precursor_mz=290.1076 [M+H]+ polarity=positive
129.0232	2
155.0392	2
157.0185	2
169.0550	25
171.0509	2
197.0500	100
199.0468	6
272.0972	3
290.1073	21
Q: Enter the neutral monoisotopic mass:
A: 289.0997
Q: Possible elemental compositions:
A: C7H14F3N5O4 (+1.9 ppm), C13H15N5OS (+2.0 ppm), C12H17ClFN3O2 (+3.4 ppm), C11H20N3O2PS (-3.7 ppm), C7H20ClN5O3S (+9.6 ppm); 34 CHNOPSFCl formulas within 10 ppm
Q: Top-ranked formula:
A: C13H15N5OS
Q: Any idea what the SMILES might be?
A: C=CCn1c(N)nnc1SCC(=O)Nc1ccccc1
Q: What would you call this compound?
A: 2-{[5-amino-4-(prop-2-en-1-yl)-4H-1,2,4-triazol-3-yl]sulfanyl}-N-phenylacetamide
Q: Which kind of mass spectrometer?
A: Bruker timsTOF Pro 2
Q: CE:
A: 20 eV
Q: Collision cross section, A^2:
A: 167.4
